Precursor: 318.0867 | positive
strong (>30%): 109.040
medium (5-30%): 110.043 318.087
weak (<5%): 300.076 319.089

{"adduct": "[M+H]+", "formula": "C13H11F4N3O2", "precursor_ion": "C13H12F4N3O2+", "neutral_losses": "H2O (water) to 300.076", "smiles": "Cc1cc(C(=O)Nc2ccc(F)cc2OCC(F)(F)F)[nH]n1", "instrument": "Bruker timsTOF Pro 2", "collision_energy": "20 eV", "ccs": "162.8"}
